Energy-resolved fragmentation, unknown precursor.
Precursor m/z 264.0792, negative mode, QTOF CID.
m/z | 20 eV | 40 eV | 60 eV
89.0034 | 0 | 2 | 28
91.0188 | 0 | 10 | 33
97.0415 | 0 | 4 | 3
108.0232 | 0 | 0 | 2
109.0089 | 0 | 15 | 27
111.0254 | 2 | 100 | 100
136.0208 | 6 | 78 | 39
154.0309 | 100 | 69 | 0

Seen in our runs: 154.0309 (C7H5FNO2-) tops the low-energy scan, 111.0254 (C6H4FO-) tops the high-energy scan.
Q: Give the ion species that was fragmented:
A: [M-H]-
Q: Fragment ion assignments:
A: 154.0309 C7H5FNO2-; 136.0208 C7H3FNO-; 111.0254 C6H4FO-; 91.0188 C6H3O-; 89.0034 C6HO-
Q: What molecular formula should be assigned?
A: C12H12FN3O3
Q: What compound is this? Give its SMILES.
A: Cc1noc(CCNC(=O)c2cc(F)ccc2O)n1
